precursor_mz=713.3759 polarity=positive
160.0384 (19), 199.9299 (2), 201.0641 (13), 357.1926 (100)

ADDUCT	[2M+H]+
FORMULA	C19H24N4O3
SMILES	Cn1cc(Oc2ccccc2C(=O)N2CCN(C3CCOC3)CC2)cn1
INSTRUMENT	Bruker timsTOF Pro 2
COLLISION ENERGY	40 eV
CCS	263.2
